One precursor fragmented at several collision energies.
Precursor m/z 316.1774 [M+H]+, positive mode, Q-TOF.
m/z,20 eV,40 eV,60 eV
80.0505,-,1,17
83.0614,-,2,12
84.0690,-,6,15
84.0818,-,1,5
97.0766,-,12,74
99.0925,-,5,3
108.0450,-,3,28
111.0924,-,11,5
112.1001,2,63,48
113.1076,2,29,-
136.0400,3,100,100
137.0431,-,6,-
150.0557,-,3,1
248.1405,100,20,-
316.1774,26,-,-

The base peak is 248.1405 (C13H18N3O2+) when the collision energy is low and 136.0400 (C7H6NO2+) when it is high.
Question: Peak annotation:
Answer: 248.1405 C13H18N3O2+, 136.0400 C7H6NO2+, 113.1076 C6H13N2+, 112.1001 C6H12N2+, 111.0924 C6H11N2+, 108.0450 C6H6NO+, 97.0766 C5H9N2+, 84.0690 C4H8N2+
Question: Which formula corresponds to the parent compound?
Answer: C16H21N5O2
Question: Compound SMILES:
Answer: CCN1CCN(C(=O)c2ccc(C)[nH]c2=O)CC1c1ncc[nH]1
